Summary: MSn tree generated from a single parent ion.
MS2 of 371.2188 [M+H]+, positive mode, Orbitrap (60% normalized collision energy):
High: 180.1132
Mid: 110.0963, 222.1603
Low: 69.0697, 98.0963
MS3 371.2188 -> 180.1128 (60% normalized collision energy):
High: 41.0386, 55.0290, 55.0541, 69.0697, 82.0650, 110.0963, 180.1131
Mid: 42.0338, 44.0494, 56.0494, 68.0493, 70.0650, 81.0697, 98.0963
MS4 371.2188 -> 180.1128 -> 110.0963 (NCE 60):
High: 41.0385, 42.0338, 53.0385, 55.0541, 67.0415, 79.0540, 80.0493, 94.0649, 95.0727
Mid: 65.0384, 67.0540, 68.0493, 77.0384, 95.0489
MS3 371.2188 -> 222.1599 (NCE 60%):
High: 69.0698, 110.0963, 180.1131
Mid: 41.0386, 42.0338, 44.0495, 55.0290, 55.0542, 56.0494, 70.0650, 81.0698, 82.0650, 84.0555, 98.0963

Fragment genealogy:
C19H27N6O2+ -(C10H13N3O)-> C9H14N3O+ -(C2H2N2O)-> C7H12N+
C19H27N6O2+ -(C7H7N3O)-> C12H20N3O+
{"formula": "C19H26N6O2", "smiles": "Cc1cn2nc(OCC3CCN(Cc4nc(C(C)C)no4)CC3)ccc2n1"}
